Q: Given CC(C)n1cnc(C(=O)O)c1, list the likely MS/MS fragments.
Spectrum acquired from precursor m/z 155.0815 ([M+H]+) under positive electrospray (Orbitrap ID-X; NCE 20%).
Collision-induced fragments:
155.0814|100 = C7H11N2O2+
113.0343|19 = C4H5N2O2+
109.0758|7 = C6H9N2+
95.0237|4 = C4H3N2O+
137.0708|2 = C7H9N2O+
